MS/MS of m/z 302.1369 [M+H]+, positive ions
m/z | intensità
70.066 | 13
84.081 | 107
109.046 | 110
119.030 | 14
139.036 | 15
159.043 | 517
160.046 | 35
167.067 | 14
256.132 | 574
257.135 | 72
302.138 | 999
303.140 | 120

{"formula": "C15H18F3NO2", "fragments": "256.132 C14H17F3N+; 159.043 C8H6F3+; 84.081 C5H10N+", "groups": "carboxylic acid; tertiary amine; benzene ring; pyrrolidine; trifluoromethyl", "smiles": "O=C(O)C1CCCN1CCCc1ccc(C(F)(F)F)cc1", "instrument": "Bruker timsTOF Pro 2", "collision_energy": "20/40/60 eV combined", "ccs": "162.7"}
